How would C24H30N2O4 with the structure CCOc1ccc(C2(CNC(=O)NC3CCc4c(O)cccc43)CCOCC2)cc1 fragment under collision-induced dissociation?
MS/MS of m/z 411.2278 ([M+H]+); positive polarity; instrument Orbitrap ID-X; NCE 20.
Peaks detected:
INTENSE (over 30%) at m/z 219.1378 [C14H19O2+] 133.0647 [C9H9O+].
MODERATE (5 to 30%) at m/z 262.1435 [C15H20NO3+] 201.1272 [C14H17O+] 173.0960 [C12H13O+] 236.1644 [C14H22NO2+] 279.1702 [C15H23N2O3+] 61.0396 [CH5N2O+] 193.0971 [C10H13N2O2+] 411.2267 [C24H31N2O4+].
FAINT (up to 5%) at m/z 157.0971 [C7H13N2O2+] 175.1117 [C12H15O+].
